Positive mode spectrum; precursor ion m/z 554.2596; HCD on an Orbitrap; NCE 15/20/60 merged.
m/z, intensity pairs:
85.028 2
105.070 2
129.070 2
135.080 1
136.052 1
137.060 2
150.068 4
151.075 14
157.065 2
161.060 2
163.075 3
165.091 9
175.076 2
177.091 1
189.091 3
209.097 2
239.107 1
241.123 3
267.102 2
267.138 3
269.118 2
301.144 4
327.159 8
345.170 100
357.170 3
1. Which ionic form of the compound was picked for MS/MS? [M+NH4]+
2. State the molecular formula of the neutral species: C27H36O11
3. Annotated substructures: alcohol; methoxy; glycoside; benzene ring
4. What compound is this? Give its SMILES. COc1ccc(C2Oc3c(OC)cc(CCCO)cc3C2COC2OC(CO)C(O)C(O)C2O)cc1OC
